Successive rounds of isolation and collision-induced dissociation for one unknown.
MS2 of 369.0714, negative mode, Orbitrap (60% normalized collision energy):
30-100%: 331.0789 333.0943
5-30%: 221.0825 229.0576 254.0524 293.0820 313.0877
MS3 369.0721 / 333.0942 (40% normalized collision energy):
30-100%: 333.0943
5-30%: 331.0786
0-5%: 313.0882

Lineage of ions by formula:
C19H12ClF2N4-, minus ClH gives C19H11F2N4-
How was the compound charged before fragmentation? [M+Cl]-
Predicted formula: C19H12F2N4
Predicted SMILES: Fc1ccc(Nc2nc(-c3ccncc3)nc3ccccc23)cc1F
